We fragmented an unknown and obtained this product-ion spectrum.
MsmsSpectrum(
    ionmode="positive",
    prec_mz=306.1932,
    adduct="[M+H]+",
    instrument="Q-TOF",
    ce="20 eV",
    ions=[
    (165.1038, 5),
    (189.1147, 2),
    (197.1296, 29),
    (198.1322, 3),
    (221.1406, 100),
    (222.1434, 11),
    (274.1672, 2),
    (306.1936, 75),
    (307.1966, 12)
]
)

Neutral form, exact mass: 305.1852
Identify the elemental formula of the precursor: C15H24N5O2+
What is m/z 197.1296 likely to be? C10H17N2O2+
Which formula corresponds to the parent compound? C15H23N5O2
Key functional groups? amide; methoxy; tertiary amine; pyrrolidine
Annotated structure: n1[nH]c(C2CC(OC)CN2CC(=O)N2CCC2)nc1C1CC1
